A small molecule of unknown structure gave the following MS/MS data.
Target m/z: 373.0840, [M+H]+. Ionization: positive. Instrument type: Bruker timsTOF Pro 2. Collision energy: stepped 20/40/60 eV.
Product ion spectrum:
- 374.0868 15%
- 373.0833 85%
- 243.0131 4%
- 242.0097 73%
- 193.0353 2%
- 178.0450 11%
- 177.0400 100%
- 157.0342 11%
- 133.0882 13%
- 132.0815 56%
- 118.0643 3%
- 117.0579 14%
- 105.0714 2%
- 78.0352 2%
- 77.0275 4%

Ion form [M+H]+; neutral M computed as 373.0840 - 1.0073 = 372.0767.
Formula: C16H15F3N2O3S, +3.2 ppm, RDBE 9 (one of 161 candidates at 10 ppm).
Diagnostic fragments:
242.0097 C7H7F3NO3S+, loss of C9H9N
117.0579 C8H7N+, loss of C8H9F3NO3S
The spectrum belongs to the C16H15F3N2O3S compound Cc1cccc2c1CCN2S(=O)(=O)c1ccc(OCC(F)(F)F)nc1.
A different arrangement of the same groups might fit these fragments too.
